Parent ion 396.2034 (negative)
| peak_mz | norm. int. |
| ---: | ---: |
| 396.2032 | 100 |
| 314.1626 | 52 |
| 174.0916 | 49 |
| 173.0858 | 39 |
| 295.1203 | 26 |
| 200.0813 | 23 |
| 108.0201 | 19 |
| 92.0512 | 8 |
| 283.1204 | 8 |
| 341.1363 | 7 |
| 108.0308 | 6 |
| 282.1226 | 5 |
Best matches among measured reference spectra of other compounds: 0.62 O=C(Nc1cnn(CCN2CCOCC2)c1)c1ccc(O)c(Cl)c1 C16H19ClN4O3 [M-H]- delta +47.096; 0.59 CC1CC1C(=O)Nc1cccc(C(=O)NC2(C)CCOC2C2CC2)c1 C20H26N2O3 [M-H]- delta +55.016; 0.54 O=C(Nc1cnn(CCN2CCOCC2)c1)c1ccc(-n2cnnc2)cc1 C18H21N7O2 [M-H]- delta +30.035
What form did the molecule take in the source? [M-H]-
Predicted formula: C21H27N5O3
Give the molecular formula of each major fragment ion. 282.1226 C16H16N3O2-; 200.0813 C11H10N3O-; 174.0916 C11H12NO-; 108.0201 C4H2N3O-; 92.0512 C6H6N-
Best-matching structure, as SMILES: c1cc(NC(=O)C2CC2C)ccc1C(=O)Nc1cnn(CCN2CCOCC2)c1
What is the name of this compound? 4-(2-methylcyclopropaneamido)-N-{1-[2-(morpholin-4-yl)ethyl]-1H-pyrazol-4-yl}benzamide
Which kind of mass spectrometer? Bruker timsTOF Pro 2
Which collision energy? 40 eV
Collision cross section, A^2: 220.5
